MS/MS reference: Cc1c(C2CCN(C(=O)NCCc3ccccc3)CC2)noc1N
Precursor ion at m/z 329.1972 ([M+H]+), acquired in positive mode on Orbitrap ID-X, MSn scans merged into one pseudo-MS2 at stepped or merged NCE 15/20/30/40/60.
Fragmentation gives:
Ion m/z|norm. int.|ion
56.049|8|C3H6N+
67.054|11|C5H7+
94.065|40|C6H8N+
109.076|11|C6H9N2+
137.107|29|C8H13N2+
165.102|100|C9H13N2O+
182.129|45|C9H16N3O+
208.108|42|C10H14N3O2+
